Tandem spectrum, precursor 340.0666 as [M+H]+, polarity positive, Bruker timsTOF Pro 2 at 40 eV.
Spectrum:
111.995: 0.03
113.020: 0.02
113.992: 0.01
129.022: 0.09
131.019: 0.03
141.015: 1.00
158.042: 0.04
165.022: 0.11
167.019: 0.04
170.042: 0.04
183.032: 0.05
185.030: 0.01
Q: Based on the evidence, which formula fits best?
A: C15H12ClF2N3O2
Q: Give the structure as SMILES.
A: O=C(CCNC(=O)c1ccc(F)cc1F)Nc1ccc(Cl)cn1
